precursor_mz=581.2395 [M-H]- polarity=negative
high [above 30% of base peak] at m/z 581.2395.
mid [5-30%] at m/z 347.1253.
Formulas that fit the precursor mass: C21H41Cl2N10O3P (-1.7 ppm), C33H34N4O6 (-1.8 ppm), C17H37ClF6N8O5 (-2.0 ppm), C29H38N6O3S2 (+3.6 ppm), C25H42F3N4O2PS2 (+5.0 ppm); 272 CHNOPSFCl formulas within 5 ppm. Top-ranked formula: C33H34N4O6. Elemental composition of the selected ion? C33H33N4O6-. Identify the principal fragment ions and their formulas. 347.1253 C17H19N2O6-. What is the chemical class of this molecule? Pyrroloindoles. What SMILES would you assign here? COC1C2(O)C(=O)N3C=CC(C)(C)c4[nH]c5ccccc5c4C=C3C(=O)N2C23C(CO)C(C)(C)N2c2ccccc2C13O. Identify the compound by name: Okaramine D. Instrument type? Orbitrap ID-X. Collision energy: NCE 20.
